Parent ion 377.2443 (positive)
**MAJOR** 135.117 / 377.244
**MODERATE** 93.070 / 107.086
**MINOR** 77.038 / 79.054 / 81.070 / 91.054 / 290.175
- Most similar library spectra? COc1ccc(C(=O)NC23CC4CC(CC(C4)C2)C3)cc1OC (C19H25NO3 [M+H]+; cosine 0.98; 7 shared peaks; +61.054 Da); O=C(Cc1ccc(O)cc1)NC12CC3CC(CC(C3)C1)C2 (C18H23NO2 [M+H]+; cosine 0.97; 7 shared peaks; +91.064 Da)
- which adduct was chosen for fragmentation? [M+H]+
- Predicted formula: C21H32N2O4
- Annotate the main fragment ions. 135.117 C10H15+, 107.086 C8H11+, 93.070 C7H9+
- Which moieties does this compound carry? amide, morpholine
- Structural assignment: C(=O)(C(C(=O)N1CCOCC1)C12CC3CC(CC(C3)C1)C2)N1CCOCC1
- MS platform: Bruker timsTOF Pro 2
- Which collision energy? 20/40/60 eV combined
- CCS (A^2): 188.6
